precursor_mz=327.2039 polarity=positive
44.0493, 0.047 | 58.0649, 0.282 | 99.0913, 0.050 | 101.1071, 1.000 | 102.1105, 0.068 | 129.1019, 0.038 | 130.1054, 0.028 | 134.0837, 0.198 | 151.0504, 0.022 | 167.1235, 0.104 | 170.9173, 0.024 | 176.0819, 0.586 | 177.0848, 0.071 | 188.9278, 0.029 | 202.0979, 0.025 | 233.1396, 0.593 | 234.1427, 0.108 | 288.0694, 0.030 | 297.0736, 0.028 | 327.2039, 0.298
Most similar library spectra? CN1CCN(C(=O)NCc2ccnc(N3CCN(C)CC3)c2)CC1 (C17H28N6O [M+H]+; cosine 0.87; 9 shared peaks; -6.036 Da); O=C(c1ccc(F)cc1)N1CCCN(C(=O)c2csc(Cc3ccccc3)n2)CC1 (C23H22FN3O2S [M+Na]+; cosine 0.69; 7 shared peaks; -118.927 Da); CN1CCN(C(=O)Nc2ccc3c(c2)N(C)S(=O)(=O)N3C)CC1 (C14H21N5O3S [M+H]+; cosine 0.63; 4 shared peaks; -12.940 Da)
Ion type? [M+Na]+
Which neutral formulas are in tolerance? C18H28N2O2 (-1.3 ppm), C13H29ClN6 (+1.5 ppm), C11H25FN8O (+3.8 ppm); 4 CHNOPSFCl formulas within 5 ppm
What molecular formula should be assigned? C18H28N2O2
Elemental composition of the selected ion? C18H28N2NaO2+
Ring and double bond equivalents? 6
What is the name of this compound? 3-[2-methyl-2-(2-methylphenyl)propyl]-1-(oxepan-4-yl)urea
What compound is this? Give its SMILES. Cc1ccccc1C(C)(C)CNC(=O)NC1CCCOCC1
MS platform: Orbitrap ID-X
Collision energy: stepped or merged NCE 20/30/60
